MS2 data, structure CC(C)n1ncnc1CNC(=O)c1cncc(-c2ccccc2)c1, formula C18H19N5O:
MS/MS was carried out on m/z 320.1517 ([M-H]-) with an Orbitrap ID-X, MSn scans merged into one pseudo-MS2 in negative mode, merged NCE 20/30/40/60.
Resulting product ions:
Large, >30% | 41.9983,278.1046,320.1519
Medium, 5-30% | 41.0143,68.0253,83.0609,98.0359,154.0659,197.0718
Small, <5% | 123.0313
